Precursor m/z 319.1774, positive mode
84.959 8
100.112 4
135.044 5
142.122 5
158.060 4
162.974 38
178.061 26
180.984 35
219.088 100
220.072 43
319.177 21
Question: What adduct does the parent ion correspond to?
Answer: [M+H-H2O]+
Question: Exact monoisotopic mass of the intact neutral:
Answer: 336.1798
Question: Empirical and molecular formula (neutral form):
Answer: C16H24N4O4
Question: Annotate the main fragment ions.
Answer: 220.072 C10H10N3O3+, 219.088 C10H11N4O2+, 178.061 C8H8N3O2+, 142.122 C8H16NO+, 100.112 C6H14N+
Question: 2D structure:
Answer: c12cc(=O)[nH]n1c(=O)c(CCC(=O)NC(CO)C(C)CC)c(C)[nH]2
Question: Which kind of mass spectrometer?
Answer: Orbitrap ID-X
Question: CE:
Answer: NCE 30%
